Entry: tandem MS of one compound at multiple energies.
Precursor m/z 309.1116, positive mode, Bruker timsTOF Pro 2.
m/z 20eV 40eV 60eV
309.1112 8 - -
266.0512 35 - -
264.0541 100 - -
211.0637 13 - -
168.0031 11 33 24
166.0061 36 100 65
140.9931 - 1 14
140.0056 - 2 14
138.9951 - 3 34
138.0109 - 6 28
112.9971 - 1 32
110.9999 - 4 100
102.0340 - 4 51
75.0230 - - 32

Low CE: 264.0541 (C12H11ClN3O2+) most intense. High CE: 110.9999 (C6H4Cl+) most intense.
Question: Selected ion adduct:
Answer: [M+H]+
Question: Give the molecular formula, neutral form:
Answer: C14H17ClN4O2
Question: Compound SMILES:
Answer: c1cc(C(=O)N(C)C)c(NCc2nc(CC)no2)cc1Cl
